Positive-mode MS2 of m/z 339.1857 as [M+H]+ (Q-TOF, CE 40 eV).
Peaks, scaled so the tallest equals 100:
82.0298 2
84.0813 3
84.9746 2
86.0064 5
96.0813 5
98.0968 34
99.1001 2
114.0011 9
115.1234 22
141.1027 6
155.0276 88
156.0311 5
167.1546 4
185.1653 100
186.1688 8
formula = C16H26N4O2S
name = N-({1-[3-methyl-5-(methylamino)-1,2-thiazole-4-carbonyl]piperidin-3-yl}methyl)butanamide
smiles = CCCC(=O)NCC1CCCN(C(=O)c2c(C)nsc2NC)C1
